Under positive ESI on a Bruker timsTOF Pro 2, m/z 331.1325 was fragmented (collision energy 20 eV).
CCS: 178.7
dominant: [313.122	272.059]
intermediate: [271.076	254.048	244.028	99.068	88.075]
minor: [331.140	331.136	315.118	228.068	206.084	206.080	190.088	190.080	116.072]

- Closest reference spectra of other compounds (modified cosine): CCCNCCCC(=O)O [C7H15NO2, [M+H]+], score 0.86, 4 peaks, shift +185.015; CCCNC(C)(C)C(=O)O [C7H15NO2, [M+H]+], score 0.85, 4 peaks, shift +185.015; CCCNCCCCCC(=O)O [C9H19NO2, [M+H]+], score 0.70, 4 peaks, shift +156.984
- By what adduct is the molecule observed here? [M+H]+
- Monoisotopic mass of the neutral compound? 330.1249
- What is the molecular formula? C14H22N2O5S
- Product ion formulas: 313.122 C14H21N2O4S+; 272.059 C11H14NO5S+; 271.076 C11H15N2O4S+; 254.048 C11H12NO4S+; 116.072 C5H10NO2+; 99.068 C5H9NO+; 88.075 C4H10NO+
- Translate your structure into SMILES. CC(C)NS(=O)(=O)c1ccc(OCC(=O)NCCCO)cc1
- What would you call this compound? N-(3-hydroxypropyl)-2-{4-[(propan-2-yl)sulfamoyl]phenoxy}acetamide
